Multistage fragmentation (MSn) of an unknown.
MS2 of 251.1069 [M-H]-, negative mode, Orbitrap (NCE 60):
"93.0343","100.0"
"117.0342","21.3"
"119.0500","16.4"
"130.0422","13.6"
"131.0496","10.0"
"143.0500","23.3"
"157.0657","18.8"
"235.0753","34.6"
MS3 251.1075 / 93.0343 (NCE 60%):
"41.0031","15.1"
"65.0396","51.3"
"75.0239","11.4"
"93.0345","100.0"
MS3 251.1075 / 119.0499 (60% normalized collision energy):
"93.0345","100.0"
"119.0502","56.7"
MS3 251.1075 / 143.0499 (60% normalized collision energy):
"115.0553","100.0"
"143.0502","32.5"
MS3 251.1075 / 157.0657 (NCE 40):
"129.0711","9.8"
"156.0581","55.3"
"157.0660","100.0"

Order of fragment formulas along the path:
C17H15O2-, minus C11H10O gives C6H5O-
C17H15O2-, minus C9H8O gives C8H7O-
C17H15O2-, minus C6H6O gives C11H9O-
{"formula": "C17H16O2", "smiles": "c1cc(C=CC(C=C)c2ccc(O)cc2)ccc1O", "name": "(-)-nyasol", "reported_from": "Anemarrhena asphodeloides, Hypoxis angustifolia, Drimiopsis burkei, Asparagus cochinchinensis, among others"}
